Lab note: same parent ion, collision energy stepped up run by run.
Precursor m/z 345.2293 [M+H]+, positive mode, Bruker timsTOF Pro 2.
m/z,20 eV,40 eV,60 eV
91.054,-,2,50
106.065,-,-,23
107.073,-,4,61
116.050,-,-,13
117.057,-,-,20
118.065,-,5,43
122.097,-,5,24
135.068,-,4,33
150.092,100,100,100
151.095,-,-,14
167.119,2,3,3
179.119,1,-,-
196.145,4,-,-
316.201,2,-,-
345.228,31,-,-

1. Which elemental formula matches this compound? C19H28N4O2
2. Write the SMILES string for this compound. COc1cc(C)c(CNCC2CCCOC2c2ccnn2C)c(C)n1
